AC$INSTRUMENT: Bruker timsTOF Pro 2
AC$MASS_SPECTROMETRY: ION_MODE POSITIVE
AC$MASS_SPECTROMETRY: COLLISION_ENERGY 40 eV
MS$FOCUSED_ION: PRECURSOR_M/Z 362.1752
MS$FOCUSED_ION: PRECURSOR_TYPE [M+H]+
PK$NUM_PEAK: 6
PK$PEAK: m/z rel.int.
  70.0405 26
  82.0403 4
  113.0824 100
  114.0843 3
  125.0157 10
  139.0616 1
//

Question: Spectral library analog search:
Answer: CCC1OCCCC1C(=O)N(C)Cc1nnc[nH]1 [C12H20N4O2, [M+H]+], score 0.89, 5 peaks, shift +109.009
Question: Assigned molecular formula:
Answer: C18H24ClN5O
Question: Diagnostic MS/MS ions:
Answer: 125.0157 = chlorobenzyl
Question: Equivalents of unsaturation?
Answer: 9
Question: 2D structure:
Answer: CN(Cc1nnc[nH]1)C(=O)NC1CCCCCC1c1ccc(Cl)cc1
